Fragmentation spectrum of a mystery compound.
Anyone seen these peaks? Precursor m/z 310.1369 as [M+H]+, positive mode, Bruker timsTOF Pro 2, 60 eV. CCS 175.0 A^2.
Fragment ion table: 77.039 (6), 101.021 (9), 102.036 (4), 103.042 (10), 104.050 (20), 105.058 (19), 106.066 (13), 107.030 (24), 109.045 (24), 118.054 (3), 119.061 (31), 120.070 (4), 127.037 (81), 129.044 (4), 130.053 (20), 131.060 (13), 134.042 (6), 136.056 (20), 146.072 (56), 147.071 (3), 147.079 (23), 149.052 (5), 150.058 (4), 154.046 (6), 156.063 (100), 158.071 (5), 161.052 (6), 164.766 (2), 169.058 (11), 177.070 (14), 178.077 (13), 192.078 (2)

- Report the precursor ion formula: C15H18F2N3O2+
- Determine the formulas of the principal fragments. 156.063 C8H8F2N+; 136.056 C8H7FN+; 127.037 C7H5F2+; 109.045 C7H6F+; 107.030 C7H4F+
- m/z 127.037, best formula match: C7H5F2+
- Neutral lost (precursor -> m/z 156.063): C7H10N2O2
- Molecular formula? C15H17F2N3O2
- Calculate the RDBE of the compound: 8
- What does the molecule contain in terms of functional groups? aniline nitrogen, benzene ring
- Output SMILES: FC(F)c1cccc(NCc2noc(C3CCOCC3)n2)c1
